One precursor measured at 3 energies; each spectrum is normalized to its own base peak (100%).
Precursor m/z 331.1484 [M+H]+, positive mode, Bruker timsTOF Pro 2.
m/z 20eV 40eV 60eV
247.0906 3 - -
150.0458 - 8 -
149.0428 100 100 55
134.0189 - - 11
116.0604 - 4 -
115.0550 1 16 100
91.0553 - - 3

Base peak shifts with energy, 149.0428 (C9H9S+) first, then 115.0550 (C9H7+) at the top of the ramp.
Fragments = 149.0428 C9H9S+, 134.0189 C8H6S+, 115.0550 C9H7+
Formula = C18H22N2O2S
Smiles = N#CCCN(C(=O)C1SCCc2ccccc21)C1CCOCC1
